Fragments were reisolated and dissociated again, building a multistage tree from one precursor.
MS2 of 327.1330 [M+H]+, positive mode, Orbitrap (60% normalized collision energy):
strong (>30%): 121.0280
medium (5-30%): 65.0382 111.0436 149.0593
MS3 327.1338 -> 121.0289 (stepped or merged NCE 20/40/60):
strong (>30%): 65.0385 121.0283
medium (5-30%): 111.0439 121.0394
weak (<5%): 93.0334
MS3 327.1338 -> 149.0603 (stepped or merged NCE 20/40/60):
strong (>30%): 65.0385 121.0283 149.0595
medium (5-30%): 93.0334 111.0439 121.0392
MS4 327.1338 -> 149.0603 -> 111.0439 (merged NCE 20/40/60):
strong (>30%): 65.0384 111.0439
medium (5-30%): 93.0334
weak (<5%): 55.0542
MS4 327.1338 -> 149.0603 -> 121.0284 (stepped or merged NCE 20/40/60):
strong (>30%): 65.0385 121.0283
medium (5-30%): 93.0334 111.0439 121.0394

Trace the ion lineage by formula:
C18H19N2O4+ -(C11H14N2O2)-> C7H5O2+
C18H19N2O4+ -(C9H10N2O2)-> C9H9O2+ -(C3H2)-> C6H7O2+
C18H19N2O4+ -(C9H10N2O2)-> C9H9O2+ -(C2H4)-> C7H5O2+
Question: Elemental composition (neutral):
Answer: C18H18N2O4
Question: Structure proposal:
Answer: CCOc1ccc(C(=O)NN2C(=O)C3C4C=CC(C4)C3C2=O)cc1
Question: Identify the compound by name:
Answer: N-(3,5-dioxo-4-azatricyclo[5.2.1.0~2,6~]dec-8-en-4-yl)-4-ethoxybenzamide
